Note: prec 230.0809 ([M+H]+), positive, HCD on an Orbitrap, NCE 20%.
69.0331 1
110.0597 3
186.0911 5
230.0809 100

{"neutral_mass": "229.0739", "formula": "C13H11NO3", "fragments": "186.0911 C12H12NO+", "groups": "carboxylic acid; benzene ring; pyridine", "smiles": "Cc1cccnc1Oc1ccc(C(=O)O)cc1"}
